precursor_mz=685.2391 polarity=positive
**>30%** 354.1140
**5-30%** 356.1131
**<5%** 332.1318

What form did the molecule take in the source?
[2M+Na]+
MolecularFormula:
C18H21NO3S
Which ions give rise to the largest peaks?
354.1140 C18H21NNaO3S+
MS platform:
Bruker timsTOF Pro 2
Collision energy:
20 eV
Collision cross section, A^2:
267.6
